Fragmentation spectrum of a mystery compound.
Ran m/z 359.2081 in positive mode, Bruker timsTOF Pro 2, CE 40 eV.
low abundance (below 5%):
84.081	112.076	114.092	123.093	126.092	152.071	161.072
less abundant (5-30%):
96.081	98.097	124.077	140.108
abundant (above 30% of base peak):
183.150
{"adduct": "[M+H]+", "formula": "C19H26N4O3", "smiles": "CCCNC(=O)C1CCCN(CC(=O)N2CC(=O)Nc3ccccc32)C1", "name": "1-[2-oxo-2-(3-oxo-1,2,3,4-tetrahydroquinoxalin-1-yl)ethyl]-N-propylpiperidine-3-carboxamide"}
